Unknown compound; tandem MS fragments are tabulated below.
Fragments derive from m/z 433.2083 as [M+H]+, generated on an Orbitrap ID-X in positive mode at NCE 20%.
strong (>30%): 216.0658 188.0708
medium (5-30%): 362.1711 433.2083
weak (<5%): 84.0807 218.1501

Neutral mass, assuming [M+H]+: 433.2083 - 1.0073 = 432.2010 Da.
Against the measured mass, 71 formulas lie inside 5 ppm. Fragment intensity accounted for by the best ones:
C12H30FN8O6P +0.1 ppm, 100%
C21H28N4O6 +0.3 ppm, 100%
C15H29FN10S2 +1.9 ppm, 100%
Fragment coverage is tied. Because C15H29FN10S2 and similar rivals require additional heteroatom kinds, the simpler C21H28N4O6 is chosen (+0.3 ppm; RDBE 10).
Identify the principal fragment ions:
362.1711 C18H24N3O5+, loss of C3H5NO
216.0658 C12H10NO3+, loss of C9H19N3O3
188.0708 C11H10NO2+, loss of C10H19N3O4
Structural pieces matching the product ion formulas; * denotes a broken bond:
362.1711 *NC(CCCCNC(=O)Cc1c(C)c2ccc(N)cc2oc1=O)C(=O)O
216.0658 *C(=O)Cc1c(C)c2ccc(N)cc2oc1=O
188.0708 *Cc1c(C)c2ccc(N)cc2oc1=O
Answer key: D-Ala-Lys-AMCA (C21H28N4O6); SMILES Cc1c(CC(=O)NCCCCC(NC(=O)C(C)N)C(=O)O)c(=O)oc2cc(N)ccc12
